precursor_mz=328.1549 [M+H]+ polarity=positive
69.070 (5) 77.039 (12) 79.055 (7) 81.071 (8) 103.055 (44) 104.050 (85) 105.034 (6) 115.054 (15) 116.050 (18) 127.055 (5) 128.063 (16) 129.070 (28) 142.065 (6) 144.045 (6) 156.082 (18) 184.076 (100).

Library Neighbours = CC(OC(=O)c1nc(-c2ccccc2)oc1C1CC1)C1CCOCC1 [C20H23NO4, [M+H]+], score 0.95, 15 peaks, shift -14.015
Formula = C19H21NO4
Diagnostic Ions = 77.039 = phenyl
Groups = ester, benzene ring
Smiles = CC(OC(=O)c1nc(-c2ccccc2)oc1C1CC1)C1CCOC1
Instrument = Bruker timsTOF Pro 2
Collision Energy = 60 eV
Ccs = 177.1
